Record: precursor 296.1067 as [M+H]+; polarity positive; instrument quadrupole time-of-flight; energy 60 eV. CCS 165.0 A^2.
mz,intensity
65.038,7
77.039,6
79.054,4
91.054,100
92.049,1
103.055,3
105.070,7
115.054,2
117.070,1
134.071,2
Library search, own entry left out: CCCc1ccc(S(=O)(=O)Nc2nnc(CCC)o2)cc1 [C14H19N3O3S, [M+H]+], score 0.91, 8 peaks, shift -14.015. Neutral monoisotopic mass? 295.0991. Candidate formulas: C11H11F2N7O (+0.4 ppm), C13H17N3O3S (+1.2 ppm), C13H17F4NS (-8.0 ppm); 36 CHNOPSFCl formulas within 10 ppm. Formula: C13H17N3O3S. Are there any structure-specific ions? 77.039 = phenyl. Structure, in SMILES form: Cc1nc(NS(=O)(=O)c2ccccc2C(C)(C)C)no1.
